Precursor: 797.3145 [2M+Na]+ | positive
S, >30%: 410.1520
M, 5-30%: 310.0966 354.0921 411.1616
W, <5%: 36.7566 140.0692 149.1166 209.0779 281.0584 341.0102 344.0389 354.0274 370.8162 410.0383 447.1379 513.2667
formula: C20H25N3O3S
smiles: C(=O)(OC(C)(C)C)N1CCN(C(=O)c2nc(-c3ccccc3)cs2)C(C)C1
instrument: Bruker timsTOF Pro 2
collision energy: stepped 20/40/60 eV
ccs: 270.6
